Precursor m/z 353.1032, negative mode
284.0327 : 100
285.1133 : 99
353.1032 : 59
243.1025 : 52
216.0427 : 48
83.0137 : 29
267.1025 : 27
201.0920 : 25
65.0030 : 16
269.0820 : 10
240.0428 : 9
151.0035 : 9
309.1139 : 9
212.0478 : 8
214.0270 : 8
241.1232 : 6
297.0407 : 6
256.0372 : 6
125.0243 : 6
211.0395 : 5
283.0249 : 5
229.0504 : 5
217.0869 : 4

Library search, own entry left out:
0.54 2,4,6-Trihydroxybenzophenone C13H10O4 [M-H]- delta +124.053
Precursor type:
[M-H]-
Mass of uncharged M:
354.1103
Deduce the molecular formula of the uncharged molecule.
C20H18O6
Informative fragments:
151.0035 = flavonoid A-ring RDA ion (1,3A-)
Structural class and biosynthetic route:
Shikimates and Phenylpropanoids > Isoflavonoids
Which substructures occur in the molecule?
phenol; benzene ring; prenyl
Identify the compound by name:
Licoisoflavone A
Deduced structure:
c1(=O)c(-c2ccc(O)c(CC=C(C)C)c2O)coc2cc(O)cc(O)c12
Literature-reported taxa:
Lupinus albus, Sophora moorcroftiana, Lupinus angustifolius and 7 more
Instrument:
Orbitrap ID-X
CE:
NCE 45
